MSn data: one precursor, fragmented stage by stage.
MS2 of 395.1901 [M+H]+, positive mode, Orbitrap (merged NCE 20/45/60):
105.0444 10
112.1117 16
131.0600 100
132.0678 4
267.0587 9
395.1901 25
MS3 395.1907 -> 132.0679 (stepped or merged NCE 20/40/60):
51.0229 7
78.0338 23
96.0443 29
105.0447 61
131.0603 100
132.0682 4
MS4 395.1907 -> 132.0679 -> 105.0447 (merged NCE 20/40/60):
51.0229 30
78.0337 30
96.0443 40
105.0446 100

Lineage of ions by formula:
C22H27N4OS+ -(C14H19N2OS)-> C8H8N2+ -(C2H3)-> C6H5N2+
{"formula": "C22H26N4OS", "smiles": "CN1CCC(CNC(=O)c2ccccc2SCc2cn3ccccc3n2)CC1"}
